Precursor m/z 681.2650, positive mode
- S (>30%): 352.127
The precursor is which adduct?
[2M+Na]+
Predicted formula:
C17H19N3O4
MS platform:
Bruker timsTOF Pro 2
CE:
20/40/60 eV combined
CCS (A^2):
252.4
